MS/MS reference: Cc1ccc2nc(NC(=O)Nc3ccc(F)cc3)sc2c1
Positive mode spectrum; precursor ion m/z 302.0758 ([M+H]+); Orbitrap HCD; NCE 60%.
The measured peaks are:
peak 62.018 4; peak 106.065 5; peak 123.026 9; peak 138.037 11; peak 150.024 9 C7H6N2S+; peak 164.016 2; peak 165.048 100 C8H9N2S+; peak 191.027 6 C9H7N2OS+
